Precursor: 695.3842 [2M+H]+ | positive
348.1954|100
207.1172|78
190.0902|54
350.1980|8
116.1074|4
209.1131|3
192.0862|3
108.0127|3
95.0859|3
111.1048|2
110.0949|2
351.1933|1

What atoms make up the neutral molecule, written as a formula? C15H29N3O4S. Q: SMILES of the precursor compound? CCC1CN(S(C)(=O)=O)CCC1NC(=O)NC1CCC(O)CC1. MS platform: Bruker timsTOF Pro 2. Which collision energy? stepped 20/40/60 eV. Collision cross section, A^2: 269.9.
